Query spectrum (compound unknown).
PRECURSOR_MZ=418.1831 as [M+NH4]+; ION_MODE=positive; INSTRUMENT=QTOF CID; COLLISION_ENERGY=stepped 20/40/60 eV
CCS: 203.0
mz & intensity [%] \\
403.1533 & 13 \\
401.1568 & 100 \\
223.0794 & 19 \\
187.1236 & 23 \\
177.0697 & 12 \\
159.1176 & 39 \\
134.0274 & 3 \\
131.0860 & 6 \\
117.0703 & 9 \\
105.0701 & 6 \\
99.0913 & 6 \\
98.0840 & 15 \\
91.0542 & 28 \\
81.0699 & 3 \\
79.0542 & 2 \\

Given [M+NH4]+, one obtains M = 418.1831 - 18.0338 = 400.1493 Da.
Elemental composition C18H28N2O4S2 (+0.6 ppm, RDBE 6), picked from 144 formulas within 10 ppm.
With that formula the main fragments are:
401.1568 C18H29N2O4S2+, loss of ammonia from the adduct (H3N)
223.0794 C12H15O2S+, loss of C6H17N3O2S
159.1176 C12H15+, loss of C6H17N3O4S2
131.0860 C10H11+, loss of C8H21N3O4S2
117.0703 C9H9+, loss of C9H23N3O4S2
105.0701 C8H9+, loss of C10H23N3O4S2
99.0913 C5H11N2+, loss of C13H21NO4S2
98.0840 C5H10N2+, loss of C13H22NO4S2
91.0542 C7H7+, loss of C11H25N3O4S2; benzyl/tropylium
Fragments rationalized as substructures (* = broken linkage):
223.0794 *S(=O)(=O)c1ccc(C2CCCCC2)cc1
159.1176 *c1ccc(C2CCCCC2)cc1
99.0913 *N1CCCN(*)CC1
98.0840 *N1CCCN(*)CC1
Assigned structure CS(=O)(=O)N1CCCN(S(=O)(=O)c2ccc(C3CCCCC3)cc2)CC1; molecular formula C18H28N2O4S2.
